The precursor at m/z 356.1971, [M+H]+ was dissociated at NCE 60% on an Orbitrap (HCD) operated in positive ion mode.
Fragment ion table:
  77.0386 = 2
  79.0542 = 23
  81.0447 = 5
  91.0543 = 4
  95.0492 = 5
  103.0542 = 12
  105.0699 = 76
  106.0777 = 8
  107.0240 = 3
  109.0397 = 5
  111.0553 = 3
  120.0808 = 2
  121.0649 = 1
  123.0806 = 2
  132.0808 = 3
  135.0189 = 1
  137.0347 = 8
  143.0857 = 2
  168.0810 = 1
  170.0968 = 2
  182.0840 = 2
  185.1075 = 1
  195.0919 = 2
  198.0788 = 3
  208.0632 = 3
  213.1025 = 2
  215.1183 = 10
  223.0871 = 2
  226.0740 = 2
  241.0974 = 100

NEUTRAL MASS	355.1896
PRECURSOR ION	C20H26N3O3+
FRAGMENTS	241.0974 C14H13N2O2+, 105.0699 C8H9+, 79.0542 C6H7+
FORMULA	C20H25N3O3
RDBE	10
GROUPS	urea; benzene ring; pyridine
SMILES	Cc1cccc(Oc2ccc(NC(=O)NC3(C)CCOCC3)cn2)c1C
